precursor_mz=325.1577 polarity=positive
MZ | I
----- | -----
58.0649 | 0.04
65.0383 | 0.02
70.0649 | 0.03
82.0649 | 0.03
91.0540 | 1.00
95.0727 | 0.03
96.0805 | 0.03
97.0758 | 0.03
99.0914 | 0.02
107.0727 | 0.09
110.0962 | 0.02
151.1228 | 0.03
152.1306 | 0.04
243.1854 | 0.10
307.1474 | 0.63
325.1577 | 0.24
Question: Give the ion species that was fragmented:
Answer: [M+H]+
Question: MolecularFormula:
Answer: C16H24N2O3S
Question: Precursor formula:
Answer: C16H25N2O3S+
Question: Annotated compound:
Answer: 1-cyclopropyl-2-(4-phenylmethanesulfonylpiperazin-1-yl)ethan-1-ol
Question: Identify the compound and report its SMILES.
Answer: O=S(=O)(Cc1ccccc1)N1CCN(CC(O)C2CC2)CC1
Question: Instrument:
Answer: Orbitrap ID-X
Question: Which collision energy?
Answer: stepped or merged NCE 20/30/60
